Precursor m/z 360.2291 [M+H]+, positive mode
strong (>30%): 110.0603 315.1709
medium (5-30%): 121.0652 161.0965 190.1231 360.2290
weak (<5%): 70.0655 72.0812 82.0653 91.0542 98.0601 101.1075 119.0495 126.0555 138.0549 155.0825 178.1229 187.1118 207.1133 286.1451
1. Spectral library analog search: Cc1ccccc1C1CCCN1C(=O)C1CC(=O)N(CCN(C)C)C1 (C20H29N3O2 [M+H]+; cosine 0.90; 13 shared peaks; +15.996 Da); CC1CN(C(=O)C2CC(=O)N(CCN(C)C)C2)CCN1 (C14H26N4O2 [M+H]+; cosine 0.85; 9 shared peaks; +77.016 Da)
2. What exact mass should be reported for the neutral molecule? 359.2209
3. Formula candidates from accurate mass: C19H34ClNO3 (-2.5 ppm), C20H29N3O3 (+2.6 ppm), C15H30ClN7O (+5.0 ppm), C18H28F3N3O (+9.4 ppm), C17H31ClFN5 (-9.4 ppm); 27 CHNOPSFCl formulas within 10 ppm
4. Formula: C20H29N3O3
5. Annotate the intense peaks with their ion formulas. 315.1709 C18H23N2O3+, 161.0965 C11H13O+, 110.0603 C6H8NO+
6. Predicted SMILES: COc1ccccc1C1CCCN1C(=O)C1CC(=O)N(CCN(C)C)C1
7. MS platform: Bruker timsTOF Pro 2
8. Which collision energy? 40 eV
9. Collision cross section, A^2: 187.6
